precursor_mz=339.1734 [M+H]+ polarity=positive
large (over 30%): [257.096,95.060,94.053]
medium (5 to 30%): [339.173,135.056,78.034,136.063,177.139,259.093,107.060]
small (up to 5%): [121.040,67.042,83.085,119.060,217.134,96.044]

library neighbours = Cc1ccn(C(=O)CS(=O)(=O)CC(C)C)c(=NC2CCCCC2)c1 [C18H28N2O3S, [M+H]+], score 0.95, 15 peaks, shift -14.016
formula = C17H26N2O3S
fragments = 257.096 C11H17N2O3S+; 135.056 C7H7N2O+; 95.060 C5H7N2+; 94.053 C5H6N2+; 78.034 C5H4N+
groups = sulfone, pyridine
name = 1-[2-(cyclohexylimino)-1,2-dihydropyridin-1-yl]-2-(2-methylpropanesulfonyl)ethan-1-one
smiles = CC(C)CS(=O)(=O)CC(=O)n1ccccc1=NC1CCCCC1
instrument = Bruker timsTOF Pro 2
collision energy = 20/40/60 eV combined
ccs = 180.7
